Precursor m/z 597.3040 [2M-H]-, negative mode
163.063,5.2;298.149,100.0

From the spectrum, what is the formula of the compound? C13H19F2N5O. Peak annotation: 298.149 C13H18F2N5O-; 163.063 C7H7N4O-. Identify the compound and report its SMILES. CC1CN(C(=O)NCc2nc(C3CC3)n[nH]2)CCC1(F)F. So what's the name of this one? N-[(3-cyclopropyl-1H-1,2,4-triazol-5-yl)methyl]-4,4-difluoro-3-methylpiperidine-1-carboxamide. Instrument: Bruker timsTOF Pro 2. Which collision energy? 20 eV. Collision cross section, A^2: 235.4.
